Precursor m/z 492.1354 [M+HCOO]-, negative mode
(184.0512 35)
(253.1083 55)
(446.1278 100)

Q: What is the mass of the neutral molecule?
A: 447.1365
Q: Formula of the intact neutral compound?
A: C23H21N5O3S
Q: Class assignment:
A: Diazinanes / Piperazines
Q: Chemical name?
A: Amuvatinib
Q: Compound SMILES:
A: c1cccc2c1oc1c(N3CCN(C(=S)NCc4ccc5c(c4)OCO5)CC3)ncnc12
Q: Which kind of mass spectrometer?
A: Orbitrap ID-X
Q: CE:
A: stepped or merged NCE 15/20/60
